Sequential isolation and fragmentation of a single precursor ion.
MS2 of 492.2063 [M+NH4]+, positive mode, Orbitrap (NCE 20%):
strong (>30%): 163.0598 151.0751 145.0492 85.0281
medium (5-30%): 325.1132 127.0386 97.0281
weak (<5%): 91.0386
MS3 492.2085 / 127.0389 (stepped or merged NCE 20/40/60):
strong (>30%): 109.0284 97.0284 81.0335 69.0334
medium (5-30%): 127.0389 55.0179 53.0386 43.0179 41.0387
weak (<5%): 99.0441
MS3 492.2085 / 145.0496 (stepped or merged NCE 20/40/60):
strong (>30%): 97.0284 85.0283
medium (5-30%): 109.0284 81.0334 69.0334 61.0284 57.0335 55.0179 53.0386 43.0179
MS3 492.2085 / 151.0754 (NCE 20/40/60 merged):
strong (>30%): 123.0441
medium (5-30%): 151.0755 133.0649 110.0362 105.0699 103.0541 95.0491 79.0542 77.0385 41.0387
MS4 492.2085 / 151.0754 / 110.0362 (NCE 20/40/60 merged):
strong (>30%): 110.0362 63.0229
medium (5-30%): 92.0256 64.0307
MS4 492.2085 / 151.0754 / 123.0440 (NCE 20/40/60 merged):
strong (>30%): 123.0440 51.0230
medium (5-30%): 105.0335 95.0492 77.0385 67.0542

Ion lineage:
C21H34NO12+, minus C15H27NO9 gives C6H7O3+
C21H34NO12+, minus C15H25NO8 gives C6H9O4+
C21H34NO12+, minus C12H23NO10 gives C9H11O2+, minus C3H5 gives C6H6O2+
C21H34NO12+, minus C12H23NO10 gives C9H11O2+, minus C2H4 gives C7H7O2+
1. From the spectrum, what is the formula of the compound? C21H30O12
2. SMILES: O(CC1OC(Oc2ccc(CC=C)cc2O)C(O)C(O)C1O)C1OC(CO)C(O)C(O)C1O
